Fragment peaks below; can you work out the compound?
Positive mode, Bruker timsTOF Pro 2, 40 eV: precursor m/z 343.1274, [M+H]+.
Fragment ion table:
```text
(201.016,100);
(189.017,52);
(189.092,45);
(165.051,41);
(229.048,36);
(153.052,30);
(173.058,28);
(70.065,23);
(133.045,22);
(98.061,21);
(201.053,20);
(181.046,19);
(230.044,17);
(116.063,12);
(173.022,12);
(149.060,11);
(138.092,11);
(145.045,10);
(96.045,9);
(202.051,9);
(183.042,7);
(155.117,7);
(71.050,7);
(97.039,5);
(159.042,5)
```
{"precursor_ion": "C16H18F3N2O3+", "formula": "C16H17F3N2O3", "rdbe": "8", "groups": "amide; lactam; benzene ring; trifluoromethyl", "smiles": "C=CCOc1ccc(C(F)(F)F)cc1C(=O)NC1CCC(=O)NC1"}
